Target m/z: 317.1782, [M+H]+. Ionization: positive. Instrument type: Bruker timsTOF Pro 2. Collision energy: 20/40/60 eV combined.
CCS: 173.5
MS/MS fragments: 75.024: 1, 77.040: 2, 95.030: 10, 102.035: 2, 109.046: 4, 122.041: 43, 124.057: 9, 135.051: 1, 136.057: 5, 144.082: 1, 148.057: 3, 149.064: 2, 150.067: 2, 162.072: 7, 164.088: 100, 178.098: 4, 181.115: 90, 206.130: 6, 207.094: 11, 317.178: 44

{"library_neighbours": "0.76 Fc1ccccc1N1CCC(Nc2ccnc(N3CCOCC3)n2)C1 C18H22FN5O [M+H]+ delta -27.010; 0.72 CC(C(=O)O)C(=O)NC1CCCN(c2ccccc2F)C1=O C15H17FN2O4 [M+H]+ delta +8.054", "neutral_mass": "316.1699", "formula": "C17H21FN4O", "smiles": "C1CCC1(C#N)CNC(=O)NC1CCN(c2ccccc2F)C1", "name": "3-[(1-cyanocyclobutyl)methyl]-1-[1-(2-fluorophenyl)pyrrolidin-3-yl]urea"}
